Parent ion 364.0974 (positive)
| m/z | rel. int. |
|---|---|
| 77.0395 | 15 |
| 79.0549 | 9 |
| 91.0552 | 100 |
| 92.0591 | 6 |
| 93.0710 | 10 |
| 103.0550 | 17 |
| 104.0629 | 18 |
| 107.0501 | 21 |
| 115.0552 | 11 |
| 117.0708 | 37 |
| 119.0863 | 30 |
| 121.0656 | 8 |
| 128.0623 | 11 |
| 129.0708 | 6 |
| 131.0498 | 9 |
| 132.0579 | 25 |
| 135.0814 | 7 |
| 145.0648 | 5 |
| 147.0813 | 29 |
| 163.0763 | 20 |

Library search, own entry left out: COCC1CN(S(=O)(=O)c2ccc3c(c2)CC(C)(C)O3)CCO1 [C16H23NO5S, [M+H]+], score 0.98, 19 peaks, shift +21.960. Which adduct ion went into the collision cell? [M+H]+. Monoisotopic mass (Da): 363.0889. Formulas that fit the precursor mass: C11H20F3N3O3S2 (+0.8 ppm), C16H17N3O5S (+3.4 ppm), C12H17N3O10 (-3.5 ppm), C19H14ClN5O (+4.0 ppm), C14H19FNO7P (+5.0 ppm); 106 CHNOPSFCl formulas within 10 ppm. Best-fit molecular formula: C16H17N3O5S. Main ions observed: 119.0863 C9H11+; 117.0708 C9H9+; 91.0552 C7H7+. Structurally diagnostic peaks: 91.0552 = benzyl/tropylium, 77.0395 = phenyl. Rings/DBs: 10. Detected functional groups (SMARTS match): carboxylic acid, sulfonamide, benzene ring, pyrimidine. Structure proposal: CC1(C)Cc2cc(S(=O)(=O)NCc3ncc(C(=O)O)cn3)ccc2O1. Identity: 2-[(2,2-dimethyl-2,3-dihydro-1-benzofuran-5-sulfonamido)methyl]pyrimidine-5-carboxylic acid. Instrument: Bruker timsTOF Pro 2. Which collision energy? 60 eV. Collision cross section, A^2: 191.6.
